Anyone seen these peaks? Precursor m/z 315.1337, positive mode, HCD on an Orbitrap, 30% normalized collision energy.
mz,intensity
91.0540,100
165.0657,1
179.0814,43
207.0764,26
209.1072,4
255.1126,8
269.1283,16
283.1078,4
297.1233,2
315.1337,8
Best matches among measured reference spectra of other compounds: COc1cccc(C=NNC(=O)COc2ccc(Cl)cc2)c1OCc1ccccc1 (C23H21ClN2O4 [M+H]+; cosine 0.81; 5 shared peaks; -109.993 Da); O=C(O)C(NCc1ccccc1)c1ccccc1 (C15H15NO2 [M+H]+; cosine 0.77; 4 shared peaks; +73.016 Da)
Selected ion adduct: [M+H]+
What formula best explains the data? C17H18N2O4
State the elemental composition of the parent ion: C17H19N2O4+
Losses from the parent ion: CH2O2 (formic acid (or H2O + CO)) to 269.1283; C2H4O2 (acetic acid) to 255.1126
Substructure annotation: carboxylic acid, ester, methoxy, benzene ring, imidazole
Give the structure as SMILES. c1cccc(Cn2c(C=C(CC(=O)O)C(=O)OC)cnc2C)c1
